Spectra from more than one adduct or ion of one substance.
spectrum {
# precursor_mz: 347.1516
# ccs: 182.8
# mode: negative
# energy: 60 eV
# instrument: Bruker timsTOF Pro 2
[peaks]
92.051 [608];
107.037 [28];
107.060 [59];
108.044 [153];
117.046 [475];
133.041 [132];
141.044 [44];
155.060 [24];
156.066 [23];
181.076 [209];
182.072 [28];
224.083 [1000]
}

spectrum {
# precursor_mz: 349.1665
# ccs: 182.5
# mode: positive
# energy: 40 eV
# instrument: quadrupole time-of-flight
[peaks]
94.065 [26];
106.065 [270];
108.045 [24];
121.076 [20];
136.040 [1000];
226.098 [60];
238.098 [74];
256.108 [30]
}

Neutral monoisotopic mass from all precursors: 348.1589 from 347.1516 as [M-H]-; 348.1592 from 349.1665 as [M+H]+.
Formula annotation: C20H20N4O2
Q: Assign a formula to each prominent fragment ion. from the [M-H]- precursor, 224.083 C13H10N3O-, 181.076 C12H9N2-, 117.046 C7H5N2-, 108.044 C6H6NO-, 92.051 C6H6N-
Annotated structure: Cc1ccc(C(=O)Nc2ccccc2NCCc2ccccn2)c(=O)[nH]1
